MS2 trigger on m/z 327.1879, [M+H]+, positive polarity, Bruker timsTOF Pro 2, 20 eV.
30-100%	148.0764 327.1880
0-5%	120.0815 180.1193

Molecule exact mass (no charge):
326.1794
Possible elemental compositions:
C20H26N2S (-3.2 ppm), C14H25F3N2O3 (-3.4 ppm), C20H23FN2O (+3.6 ppm), C16H29ClF2O2 (-5.5 ppm); 29 CHNOPSFCl formulas within 10 ppm
So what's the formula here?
C20H23FN2O
Assign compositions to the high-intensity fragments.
148.0764 C9H10NO+
Assigned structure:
O=C(CCCc1ccccn1)N1CCCC1Cc1cccc(F)c1
